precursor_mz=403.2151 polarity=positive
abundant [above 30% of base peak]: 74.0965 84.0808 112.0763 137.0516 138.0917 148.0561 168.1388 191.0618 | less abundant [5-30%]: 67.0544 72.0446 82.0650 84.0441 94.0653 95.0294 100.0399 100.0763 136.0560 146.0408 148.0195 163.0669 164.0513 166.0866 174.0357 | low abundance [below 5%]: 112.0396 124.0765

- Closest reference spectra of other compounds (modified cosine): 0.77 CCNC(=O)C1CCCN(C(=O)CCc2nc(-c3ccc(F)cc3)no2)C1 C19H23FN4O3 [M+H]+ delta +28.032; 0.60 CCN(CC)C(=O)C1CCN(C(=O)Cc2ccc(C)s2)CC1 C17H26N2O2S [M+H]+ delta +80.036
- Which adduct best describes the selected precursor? [M+H]+
- Formula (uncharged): C21H27FN4O3
- Hydrogen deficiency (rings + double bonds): 10
- Suggested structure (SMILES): CCN(CC)C(=O)C1CCN(C(=O)CCc2nc(-c3ccc(F)cc3)no2)CC1
- Instrument: Bruker timsTOF Pro 2
- Energy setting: 60 eV
- Collision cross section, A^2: 196.5
